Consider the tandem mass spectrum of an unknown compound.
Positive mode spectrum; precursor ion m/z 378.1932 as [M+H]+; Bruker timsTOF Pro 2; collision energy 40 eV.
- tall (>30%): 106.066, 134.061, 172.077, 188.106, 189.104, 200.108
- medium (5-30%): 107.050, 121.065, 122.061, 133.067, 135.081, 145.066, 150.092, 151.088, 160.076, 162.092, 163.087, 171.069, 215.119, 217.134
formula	C21H23N5O2
smiles	CCOc1ccc(-c2cn(C3CN(C(=O)CCc4cccnc4)C3)nn2)cc1
